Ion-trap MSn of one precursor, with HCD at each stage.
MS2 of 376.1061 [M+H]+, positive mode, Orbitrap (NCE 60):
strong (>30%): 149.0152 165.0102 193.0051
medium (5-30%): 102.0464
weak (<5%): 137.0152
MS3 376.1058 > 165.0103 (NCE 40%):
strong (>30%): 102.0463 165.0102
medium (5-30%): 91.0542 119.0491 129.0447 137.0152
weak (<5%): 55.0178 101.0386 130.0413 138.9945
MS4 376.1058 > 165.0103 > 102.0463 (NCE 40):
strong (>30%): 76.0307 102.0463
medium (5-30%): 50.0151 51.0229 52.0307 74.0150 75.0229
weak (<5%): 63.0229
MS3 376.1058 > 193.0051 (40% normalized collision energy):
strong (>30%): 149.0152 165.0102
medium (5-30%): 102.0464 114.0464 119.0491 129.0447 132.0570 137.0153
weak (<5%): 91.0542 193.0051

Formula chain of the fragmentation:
C18H19ClN3O4+ -(C9H13N3O3)-> C9H6ClO+ -(CClO)-> C8H6+
C18H19ClN3O4+ -(C8H13N3O2)-> C10H6ClO2+
{"formula": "C18H18ClN3O4", "smiles": "COC1CC(c2nnc(C)o2)N(C(=O)C2=Cc3cc(Cl)ccc3OC2)C1"}
